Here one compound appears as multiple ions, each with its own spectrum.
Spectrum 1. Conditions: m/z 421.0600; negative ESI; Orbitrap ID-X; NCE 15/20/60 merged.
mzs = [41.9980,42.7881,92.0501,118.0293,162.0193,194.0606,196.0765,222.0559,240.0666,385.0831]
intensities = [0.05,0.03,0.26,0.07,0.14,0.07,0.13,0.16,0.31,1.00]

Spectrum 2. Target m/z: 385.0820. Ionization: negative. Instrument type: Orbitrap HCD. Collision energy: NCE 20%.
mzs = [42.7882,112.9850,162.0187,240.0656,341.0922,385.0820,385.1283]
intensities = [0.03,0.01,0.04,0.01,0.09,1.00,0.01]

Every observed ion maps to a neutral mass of 386.0906 from 421.0600 as [M+Cl]-; 386.0893 from 385.0820 as [M-H]-.
Formula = C22H14N2O5
Fragments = from the [M+Cl]- precursor, 385.0831 C22H13N2O5-, 240.0666 C14H10NO3-, 222.0559 C14H8NO2-, 162.0193 C8H4NO3-, 92.0501 C6H6N-
Smiles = N1(c2ccccc2)C(=O)c2ccc(C(=O)Nc3cccc(C(=O)O)c3)cc2C1=O
